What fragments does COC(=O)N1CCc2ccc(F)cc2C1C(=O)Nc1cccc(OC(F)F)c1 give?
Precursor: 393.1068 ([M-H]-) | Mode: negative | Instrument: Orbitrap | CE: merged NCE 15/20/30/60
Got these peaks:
**Dominant (> 30 %)** 148.0560 [C9H7FN-], 361.0804
**Intermediate (5–30 %)** 52.0187 [C3H2N-], 95.0296 [C6H4F-], 176.0513 [C10H7FNO-], 208.0776 [C11H11FNO2-], 393.1062 [C19H16F3N2O4-]
**Minor (≤ 5 %)** 121.0451 [C8H6F-], 133.0451 [C9H6F-], 134.0240 [C7H4NO2-], 146.0403 [C9H5FN-]
